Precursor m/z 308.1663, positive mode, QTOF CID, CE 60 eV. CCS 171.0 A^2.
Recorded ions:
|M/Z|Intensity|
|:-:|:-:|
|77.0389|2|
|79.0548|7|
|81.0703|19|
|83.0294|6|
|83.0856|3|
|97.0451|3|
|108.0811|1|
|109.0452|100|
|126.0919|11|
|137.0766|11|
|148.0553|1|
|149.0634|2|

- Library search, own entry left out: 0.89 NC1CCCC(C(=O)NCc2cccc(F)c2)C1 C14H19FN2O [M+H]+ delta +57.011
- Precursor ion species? [M+H]+
- Mass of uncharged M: 307.1584
- MolecularFormula: C17H22FNO3
- Assigned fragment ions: 137.0766 C9H10F+; 126.0919 C7H12NO+; 109.0452 C7H6F+; 81.0703 C6H9+; 79.0548 C6H7+
- Double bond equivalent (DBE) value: 7
- Which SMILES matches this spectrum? CC(C)(C(=O)NC1CCC(C(=O)O)CC1)c1cccc(F)c1
